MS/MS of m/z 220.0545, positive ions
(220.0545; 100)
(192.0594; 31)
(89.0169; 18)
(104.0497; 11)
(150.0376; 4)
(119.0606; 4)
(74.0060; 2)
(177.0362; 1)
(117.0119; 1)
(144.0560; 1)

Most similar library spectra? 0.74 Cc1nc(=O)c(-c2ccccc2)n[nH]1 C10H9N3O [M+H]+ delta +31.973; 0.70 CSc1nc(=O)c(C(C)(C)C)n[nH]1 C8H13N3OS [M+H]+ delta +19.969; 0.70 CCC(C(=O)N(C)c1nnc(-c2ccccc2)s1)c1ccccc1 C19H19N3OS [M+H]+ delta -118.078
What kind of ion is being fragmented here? [M+H]+
What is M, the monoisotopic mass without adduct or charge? 219.0466
Possible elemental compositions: C5H12F2NO4P (+0.1 ppm), C10H9N3OS (+2.7 ppm), C9H11ClFNO2 (+4.5 ppm), C8H14NO2PS (-4.9 ppm); 7 CHNOPSFCl formulas within 5 ppm
Which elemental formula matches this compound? C10H9N3OS
Which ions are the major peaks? 192.0594 C9H10N3S+
Structure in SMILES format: CSc1nc(=O)c(-c2ccccc2)n[nH]1
MS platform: Orbitrap ID-X
Energy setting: NCE 20%
